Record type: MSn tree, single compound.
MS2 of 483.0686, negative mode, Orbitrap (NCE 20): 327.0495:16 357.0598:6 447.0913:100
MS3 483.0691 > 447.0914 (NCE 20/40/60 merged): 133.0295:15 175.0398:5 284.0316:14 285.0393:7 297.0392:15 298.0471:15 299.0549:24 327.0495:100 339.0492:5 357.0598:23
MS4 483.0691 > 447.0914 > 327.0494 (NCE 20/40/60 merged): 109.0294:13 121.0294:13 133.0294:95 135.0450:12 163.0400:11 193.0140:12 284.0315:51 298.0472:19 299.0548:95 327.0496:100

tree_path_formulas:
C21H20ClO11- -(ClH)-> C21H19O11- -(C4H8O4)-> C17H11O7-
- In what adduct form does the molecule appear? [M+Cl]-
- Identify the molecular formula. C21H20O11
- Give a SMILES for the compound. c1(C2OC(CO)C(O)C(O)C2O)c(O)cc(O)c2c(=O)cc(-c3ccc(O)c(O)c3)oc12
- Compound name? Orientin
